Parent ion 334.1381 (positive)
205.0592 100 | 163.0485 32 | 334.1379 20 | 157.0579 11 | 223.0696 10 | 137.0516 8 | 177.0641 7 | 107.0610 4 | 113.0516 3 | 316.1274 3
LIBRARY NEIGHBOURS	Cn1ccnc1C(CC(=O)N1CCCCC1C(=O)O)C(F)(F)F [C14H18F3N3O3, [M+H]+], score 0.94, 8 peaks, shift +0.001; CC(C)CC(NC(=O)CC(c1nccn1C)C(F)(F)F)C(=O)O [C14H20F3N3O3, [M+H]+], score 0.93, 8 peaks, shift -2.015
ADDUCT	[M+H]+
CANDIDATE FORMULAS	C14H18F3N3O3 (+2.4 ppm), C18H21FNO2P (+4.3 ppm), C13H24N3O3PS (+9.7 ppm); 54 CHNOPSFCl formulas within 10 ppm
FORMULA	C14H18F3N3O3
NEUTRAL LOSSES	H2O (water) to 316.1274
SMILES	CC(C(=O)O)N(C(=O)CC(c1nccn1C)C(F)(F)F)C1CC1
INSTRUMENT	Bruker timsTOF Pro 2
COLLISION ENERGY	20/40/60 eV combined
CCS	166.9
